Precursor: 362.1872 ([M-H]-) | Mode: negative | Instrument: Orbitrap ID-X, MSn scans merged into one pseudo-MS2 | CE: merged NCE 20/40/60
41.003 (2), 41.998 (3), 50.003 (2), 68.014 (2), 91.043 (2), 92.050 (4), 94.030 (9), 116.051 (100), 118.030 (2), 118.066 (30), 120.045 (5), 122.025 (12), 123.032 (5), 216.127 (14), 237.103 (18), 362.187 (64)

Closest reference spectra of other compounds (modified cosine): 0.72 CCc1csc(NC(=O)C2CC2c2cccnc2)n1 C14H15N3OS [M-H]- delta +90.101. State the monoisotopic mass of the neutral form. 363.1947. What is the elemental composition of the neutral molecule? C22H25N3O2. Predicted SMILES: O=C(CCC1CCNC1)Nc1ccc(C(=O)N2CCc3ccccc32)cc1.
